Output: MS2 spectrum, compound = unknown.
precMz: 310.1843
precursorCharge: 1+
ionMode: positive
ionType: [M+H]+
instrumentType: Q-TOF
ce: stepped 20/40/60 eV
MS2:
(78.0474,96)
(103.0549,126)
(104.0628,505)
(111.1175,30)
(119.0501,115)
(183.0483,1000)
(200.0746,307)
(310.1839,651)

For [M+H]+ the neutral molecule weighs 310.1843 - 1.0073 = 309.1770.
Elemental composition C17H27NO2S (+2.5 ppm, RDBE 5), picked from 16 formulas within 10 ppm.
Taking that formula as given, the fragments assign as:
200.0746 C9H14NO2S+, loss of C8H14
183.0483 C9H11O2S+, loss of C8H17N
111.1175 C8H15+, loss of C9H13NO2S
104.0628 C8H8+, loss of C9H20NO2S
103.0549 C8H7+, loss of C9H21NO2S
78.0474 C6H6+, loss of C11H22NO2S
Identified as N-{[3-(methanesulfonylmethyl)phenyl]methyl}-2,4,4-trimethylcyclopentan-1-amine (C17H27NO2S); SMILES: CC1CC(C)(C)CC1NCc1cccc(CS(C)(=O)=O)c1
